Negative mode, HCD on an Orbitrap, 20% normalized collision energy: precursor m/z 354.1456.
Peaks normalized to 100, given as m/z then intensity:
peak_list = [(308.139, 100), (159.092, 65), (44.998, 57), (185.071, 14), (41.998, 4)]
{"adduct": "[M+HCOO]-", "neutral_mass": "309.1477", "formula": "C18H19N3O2", "fragments": "308.139 C18H18N3O2-; 41.998 CNO-", "class": "Benzenoids > Benzene and substituted derivatives", "smiles": "COc1ccccc1NC(=O)NCCc1c[nH]c2ccccc12"}
